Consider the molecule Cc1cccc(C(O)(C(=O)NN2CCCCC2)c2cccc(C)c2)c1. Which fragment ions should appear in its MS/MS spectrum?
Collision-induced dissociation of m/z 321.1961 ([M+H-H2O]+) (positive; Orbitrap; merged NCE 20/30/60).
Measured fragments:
55.054 14
56.049 13
82.065 14
84.080 71
99.091 47
120.080 11
148.076 12
154.041 13
165.069 32
180.093 52
194.096 23
195.116 66
208.112 17
222.090 12
236.107 16
237.115 31
321.195 100
